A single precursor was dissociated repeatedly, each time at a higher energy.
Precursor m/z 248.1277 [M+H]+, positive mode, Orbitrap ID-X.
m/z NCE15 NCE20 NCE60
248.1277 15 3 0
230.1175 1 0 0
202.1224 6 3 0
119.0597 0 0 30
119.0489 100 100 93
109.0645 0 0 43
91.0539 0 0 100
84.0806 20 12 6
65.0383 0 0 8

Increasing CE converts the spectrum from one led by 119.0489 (C8H7O+) to one led by 91.0539 (C7H7+).
{"formula": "C14H17NO3", "smiles": "Cc1ccc(C(=O)N2CCCCC2C(=O)O)cc1", "name": "1-(4-METHYLBENZOYL)PIPERIDINE-2-CARBOXYLIC ACID"}
